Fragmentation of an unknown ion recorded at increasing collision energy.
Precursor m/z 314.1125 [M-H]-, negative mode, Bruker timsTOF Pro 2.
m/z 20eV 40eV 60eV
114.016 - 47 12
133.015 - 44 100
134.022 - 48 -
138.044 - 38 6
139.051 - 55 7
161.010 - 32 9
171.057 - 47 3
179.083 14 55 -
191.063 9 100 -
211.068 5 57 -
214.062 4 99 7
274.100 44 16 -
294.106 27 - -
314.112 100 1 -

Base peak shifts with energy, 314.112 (C14H15F3N3O2-) first, then 133.015 (C5H2F3N-) at the top of the ramp.
From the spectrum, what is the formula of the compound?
C14H16F3N3O2
Translate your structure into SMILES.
O=C(CN(C(=O)c1c[nH]c(C(F)(F)F)c1)C1CC1)NC1CC1
